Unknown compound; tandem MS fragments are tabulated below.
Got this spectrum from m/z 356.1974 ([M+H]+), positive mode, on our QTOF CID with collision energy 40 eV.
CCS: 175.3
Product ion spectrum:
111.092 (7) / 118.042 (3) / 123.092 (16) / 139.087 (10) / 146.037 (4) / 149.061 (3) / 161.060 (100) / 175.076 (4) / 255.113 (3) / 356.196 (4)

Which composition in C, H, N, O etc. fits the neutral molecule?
C20H25N3O3
Molecular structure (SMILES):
COc1ccc2oc(CNC3CCOC3c3c(C)nn(C)c3C)cc2c1
